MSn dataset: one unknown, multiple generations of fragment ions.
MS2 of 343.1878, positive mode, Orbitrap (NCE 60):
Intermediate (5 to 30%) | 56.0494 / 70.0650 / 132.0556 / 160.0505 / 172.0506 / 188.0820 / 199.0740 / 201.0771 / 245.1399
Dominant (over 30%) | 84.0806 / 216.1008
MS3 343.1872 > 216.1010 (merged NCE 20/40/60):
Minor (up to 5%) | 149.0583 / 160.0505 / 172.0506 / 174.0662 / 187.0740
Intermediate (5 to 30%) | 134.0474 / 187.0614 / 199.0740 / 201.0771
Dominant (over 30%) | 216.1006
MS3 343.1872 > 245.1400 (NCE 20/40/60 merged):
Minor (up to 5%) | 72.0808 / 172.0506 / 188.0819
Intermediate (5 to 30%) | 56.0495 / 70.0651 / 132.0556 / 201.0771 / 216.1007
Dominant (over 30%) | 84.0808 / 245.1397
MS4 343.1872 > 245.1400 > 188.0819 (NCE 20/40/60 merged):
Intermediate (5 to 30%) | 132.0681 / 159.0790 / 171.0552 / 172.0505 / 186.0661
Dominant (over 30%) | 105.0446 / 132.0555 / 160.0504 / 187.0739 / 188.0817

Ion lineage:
C17H23N6O2+ -(C4H6N2O)-> C13H17N4O+ -(C3H7N)-> C10H10N3O+
1. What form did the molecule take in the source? [M+H]+
2. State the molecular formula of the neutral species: C17H22N6O2
3. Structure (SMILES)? CCc1noc(C(C)N2CCN(c3cccc4[nH]c(=O)[nH]c34)CC2)n1
